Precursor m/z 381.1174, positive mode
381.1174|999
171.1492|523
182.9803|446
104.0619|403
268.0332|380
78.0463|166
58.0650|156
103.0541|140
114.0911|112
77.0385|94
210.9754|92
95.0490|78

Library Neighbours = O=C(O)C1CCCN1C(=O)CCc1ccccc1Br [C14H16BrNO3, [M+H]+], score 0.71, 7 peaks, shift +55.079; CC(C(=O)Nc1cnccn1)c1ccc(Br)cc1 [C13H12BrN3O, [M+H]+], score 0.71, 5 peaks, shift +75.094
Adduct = [M+H]+
Formula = C18H25BrN2O2
Precursor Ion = C18H26BrN2O2+
Groups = amide, tertiary amine, benzene ring, aryl bromide
Smiles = O=C(CCc1ccccc1Br)N1CCCN(C2CCOC2)CC1
Instrument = Orbitrap ID-X, MSn scans merged into one pseudo-MS2
Collision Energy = NCE 20/40/45/60 merged
